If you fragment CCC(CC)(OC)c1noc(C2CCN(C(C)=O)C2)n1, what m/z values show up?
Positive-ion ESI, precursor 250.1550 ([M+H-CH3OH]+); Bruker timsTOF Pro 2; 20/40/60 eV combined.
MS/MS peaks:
ProductMz;abundance;ion
70.0657;0.19;C4H8N+
98.0604;1.00;C5H8NO+
112.0763;0.04;C6H10NO+
140.0709;0.10;C7H10NO2+
208.1441;0.03;C11H18N3O+
